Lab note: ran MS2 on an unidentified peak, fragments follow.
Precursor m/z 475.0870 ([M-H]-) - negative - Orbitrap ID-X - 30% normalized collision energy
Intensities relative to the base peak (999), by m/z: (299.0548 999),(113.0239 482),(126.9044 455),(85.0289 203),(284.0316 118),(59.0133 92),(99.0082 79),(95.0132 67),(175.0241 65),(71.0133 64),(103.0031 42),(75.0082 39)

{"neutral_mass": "476.0955", "fragments": "299.0548 C16H11O6-, 284.0316 C15H8O6-, 175.0241 C6H7O6-, 113.0239 C5H5O3-, 99.0082 C4H3O3-, 95.0132 C5H3O2-, 85.0289 C4H5O2-, 59.0133 C2H3O2-", "formula": "C22H20O12", "smiles": "c1c(OC2OC(C(=O)O)C(O)C(O)C2O)cc(O)c2c(=O)cc(-c3ccc(OC)c(O)c3)oc12", "name": "DiosMetin 7-O-beta-D-Glucuronide"}
